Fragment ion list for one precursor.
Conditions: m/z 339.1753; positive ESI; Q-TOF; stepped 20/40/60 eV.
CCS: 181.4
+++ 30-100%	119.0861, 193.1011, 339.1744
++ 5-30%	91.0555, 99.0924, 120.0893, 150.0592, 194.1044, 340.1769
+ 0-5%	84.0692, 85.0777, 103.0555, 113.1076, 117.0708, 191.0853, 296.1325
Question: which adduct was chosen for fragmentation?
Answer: [M+H]+
Question: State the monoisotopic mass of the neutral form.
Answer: 338.1664
Question: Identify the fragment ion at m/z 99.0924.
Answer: C5H11N2+
Question: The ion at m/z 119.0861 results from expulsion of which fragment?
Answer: C8H16N2O3S
Question: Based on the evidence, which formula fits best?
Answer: C17H26N2O3S
Question: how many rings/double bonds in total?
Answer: 6
Question: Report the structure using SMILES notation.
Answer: Cc1ccc(C)c(CC(=O)N2CCN(CCS(C)(=O)=O)CC2)c1
Question: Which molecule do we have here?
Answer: 2-(2,5-dimethylphenyl)-1-[4-(2-methanesulfonylethyl)piperazin-1-yl]ethan-1-one
